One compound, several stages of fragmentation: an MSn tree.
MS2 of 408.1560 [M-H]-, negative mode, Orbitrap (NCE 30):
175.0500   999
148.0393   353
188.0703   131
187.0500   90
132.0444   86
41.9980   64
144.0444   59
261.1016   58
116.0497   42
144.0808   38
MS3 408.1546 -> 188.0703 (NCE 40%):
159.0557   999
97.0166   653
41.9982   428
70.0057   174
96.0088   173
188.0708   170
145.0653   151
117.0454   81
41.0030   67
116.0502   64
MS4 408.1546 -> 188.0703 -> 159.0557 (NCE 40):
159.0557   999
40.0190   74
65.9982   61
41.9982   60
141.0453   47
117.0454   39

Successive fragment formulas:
C22H22N3O5- -(C11H12N2O3)-> C11H10NO2-
1. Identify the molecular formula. C22H23N3O5
2. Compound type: Amino acids, peptides, and analogues
3. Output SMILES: COC(=O)C(Cc1ccccc1)NC(=O)CCC1NC(=O)c2ccccc2NC1=O
